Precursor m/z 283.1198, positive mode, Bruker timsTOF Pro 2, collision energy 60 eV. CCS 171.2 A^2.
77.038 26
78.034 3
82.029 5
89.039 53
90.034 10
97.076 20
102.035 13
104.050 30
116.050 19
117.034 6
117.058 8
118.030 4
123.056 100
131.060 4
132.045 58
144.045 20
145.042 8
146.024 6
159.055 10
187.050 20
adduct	[M+H]+
formula	C15H14N4O2
fragments	187.050 C10H7N2O2+; 123.056 C6H7N2O+; 104.050 C7H6N+; 97.076 C5H9N2+; 77.038 C6H5+
rdbe	11
smiles	c1coc(-c2cccc(NC(=O)c3cc(C)nn3C)c2)n1
name	1,3-dimethyl-N-[3-(1,3-oxazol-2-yl)phenyl]-1H-pyrazole-5-carboxamide
